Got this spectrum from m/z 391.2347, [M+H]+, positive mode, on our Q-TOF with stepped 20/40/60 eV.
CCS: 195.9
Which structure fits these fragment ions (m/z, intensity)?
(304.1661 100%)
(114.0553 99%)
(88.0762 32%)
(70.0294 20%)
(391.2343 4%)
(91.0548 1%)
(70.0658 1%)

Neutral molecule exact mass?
390.2267
Formula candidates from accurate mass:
C13H27F5N8 (-1.2 ppm), C20H30N4O4 (+1.8 ppm), C16H32FN6O2P (-8.8 ppm); 48 CHNOPSFCl formulas within 10 ppm
What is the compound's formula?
C20H30N4O4
Note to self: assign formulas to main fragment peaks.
304.1661 C16H22N3O3+; 114.0553 C5H8NO2+; 88.0762 C4H10NO+
Contained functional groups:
urea; benzene ring; morpholine
Translate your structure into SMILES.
CC(c1ccccc1)C(CNC(=O)N1CCOCC1)NC(=O)N1CCOCC1
